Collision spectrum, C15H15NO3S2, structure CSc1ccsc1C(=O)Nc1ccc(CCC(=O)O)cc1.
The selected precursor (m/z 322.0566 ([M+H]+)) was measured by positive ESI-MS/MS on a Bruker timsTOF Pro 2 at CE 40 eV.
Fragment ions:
```
156.978 (999)
128.983 (242)
85.011 (118)
141.954 (80)
```
